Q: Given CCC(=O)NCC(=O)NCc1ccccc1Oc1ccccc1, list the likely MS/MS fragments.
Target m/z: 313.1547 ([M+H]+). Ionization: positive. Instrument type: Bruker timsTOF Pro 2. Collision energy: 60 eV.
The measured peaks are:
m/z 77.039   46, 91.055   5, 115.055   45, 127.055   43, 128.062   35, 129.070   33, 141.070   7, 152.062   27, 153.070   88, 154.078   45, 155.086   88, 164.063   12, 165.070   100, 168.057   23, 181.065   32, 183.081   10.
